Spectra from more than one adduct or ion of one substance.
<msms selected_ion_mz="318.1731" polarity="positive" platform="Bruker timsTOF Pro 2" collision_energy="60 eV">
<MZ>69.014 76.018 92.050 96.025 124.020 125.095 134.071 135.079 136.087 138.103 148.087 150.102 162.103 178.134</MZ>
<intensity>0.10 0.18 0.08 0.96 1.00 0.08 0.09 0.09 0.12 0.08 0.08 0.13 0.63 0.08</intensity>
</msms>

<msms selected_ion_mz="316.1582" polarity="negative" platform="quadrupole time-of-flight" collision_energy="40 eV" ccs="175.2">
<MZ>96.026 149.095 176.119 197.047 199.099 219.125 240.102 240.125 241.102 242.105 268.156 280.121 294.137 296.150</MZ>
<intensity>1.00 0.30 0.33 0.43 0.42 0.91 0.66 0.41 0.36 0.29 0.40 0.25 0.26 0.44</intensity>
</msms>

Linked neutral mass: 317.1658 from 318.1731 as [M+H]+, 317.1655 from 316.1582 as [M-H]-
FORMULA: C16H20FN5O
FRAGMENTS: from the [M-H]- precursor, 296.150 C16H18N5O-, 240.125 C13H14N5-, 240.102 C13H12N4O-, 219.125 C11H15N4O-, 96.026 C5H3FN-
SMILES: c1cncc(F)c1C(=O)N1CCCCC1c1n[nH]c(C(C)C)n1
